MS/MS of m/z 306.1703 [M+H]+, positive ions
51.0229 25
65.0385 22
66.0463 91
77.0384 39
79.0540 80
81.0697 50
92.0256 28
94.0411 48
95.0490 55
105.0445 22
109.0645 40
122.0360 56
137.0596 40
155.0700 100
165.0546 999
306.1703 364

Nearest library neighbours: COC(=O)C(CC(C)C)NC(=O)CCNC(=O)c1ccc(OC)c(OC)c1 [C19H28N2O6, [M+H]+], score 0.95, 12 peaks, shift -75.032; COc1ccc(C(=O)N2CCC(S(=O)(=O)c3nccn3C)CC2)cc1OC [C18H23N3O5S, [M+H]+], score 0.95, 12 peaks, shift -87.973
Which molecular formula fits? C17H23NO4
Equivalents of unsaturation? 7
Inferred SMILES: C1CCC2OCCN(C(=O)c3ccc(OC)c(OC)c3)C2C1
Instrument: Orbitrap ID-X, MSn scans merged into one pseudo-MS2
Which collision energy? NCE 20/30/40/60 merged
